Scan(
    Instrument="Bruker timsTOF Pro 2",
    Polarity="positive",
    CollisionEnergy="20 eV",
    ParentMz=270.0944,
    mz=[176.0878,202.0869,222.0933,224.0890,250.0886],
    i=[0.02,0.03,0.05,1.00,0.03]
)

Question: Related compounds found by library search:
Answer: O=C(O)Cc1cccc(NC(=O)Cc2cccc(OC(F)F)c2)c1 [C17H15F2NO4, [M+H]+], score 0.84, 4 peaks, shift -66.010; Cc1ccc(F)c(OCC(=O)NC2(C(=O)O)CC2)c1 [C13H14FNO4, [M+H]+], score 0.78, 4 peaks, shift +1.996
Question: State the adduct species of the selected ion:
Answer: [M+H]+
Question: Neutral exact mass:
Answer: 269.0863
Question: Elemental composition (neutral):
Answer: C13H13F2NO3
Question: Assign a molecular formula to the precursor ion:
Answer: C13H14F2NO3+
Question: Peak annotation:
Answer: 224.0890 C12H12F2NO+
Question: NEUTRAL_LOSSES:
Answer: CH2O2 (formic acid (or H2O + CO)) to 224.0890
Question: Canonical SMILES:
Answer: CC1(C(=O)Nc2cccc(CC(=O)O)c2)CC1(F)F
Question: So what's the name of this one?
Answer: 2-[3-(2,2-difluoro-1-methylcyclopropaneamido)phenyl]acetic acid
